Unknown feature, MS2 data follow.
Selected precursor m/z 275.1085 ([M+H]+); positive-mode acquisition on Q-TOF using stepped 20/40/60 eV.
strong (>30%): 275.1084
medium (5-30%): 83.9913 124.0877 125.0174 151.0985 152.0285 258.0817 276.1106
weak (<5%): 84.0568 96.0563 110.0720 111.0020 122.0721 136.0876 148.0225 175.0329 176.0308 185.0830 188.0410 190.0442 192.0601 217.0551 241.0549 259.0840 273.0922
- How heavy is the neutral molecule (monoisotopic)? 274.1001
- Proposed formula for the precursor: C12H15N6S+
- Fragment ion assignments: 258.0817 C12H12N5S+; 152.0285 C6H6N3S+; 151.0985 C7H11N4+; 125.0174 C5H5N2S+; 124.0877 C6H10N3+
- Which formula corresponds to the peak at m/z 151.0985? C7H11N4+
- What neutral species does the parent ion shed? H3N (ammonia) to 258.0817
- Which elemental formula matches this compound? C12H14N6S
- Anyone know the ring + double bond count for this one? 9
- Substructures: nitrile; pyrrolidine
- Compound: 3-methyl-5-[3-(5-methyl-1H-1,2,4-triazol-3-yl)pyrrolidin-1-yl]-1,2-thiazole-4-carbonitrile
- Best-matching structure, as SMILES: Cc1nc(C2CCN(c3snc(C)c3C#N)C2)n[nH]1
